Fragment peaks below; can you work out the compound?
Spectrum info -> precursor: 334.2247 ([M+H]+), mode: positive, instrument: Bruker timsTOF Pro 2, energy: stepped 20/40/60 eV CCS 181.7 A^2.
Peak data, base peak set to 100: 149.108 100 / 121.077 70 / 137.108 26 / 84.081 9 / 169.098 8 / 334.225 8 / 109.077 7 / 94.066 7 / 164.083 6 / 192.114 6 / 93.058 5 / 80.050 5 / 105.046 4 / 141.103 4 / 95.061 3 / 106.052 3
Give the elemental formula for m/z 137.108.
C8H13N2+
Assigned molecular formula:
C17H27N5O2
Total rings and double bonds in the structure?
7
Any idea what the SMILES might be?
CNC(=O)C1(C)CCN(C(=O)NCc2c(C3CCC3)cnn2C)C1
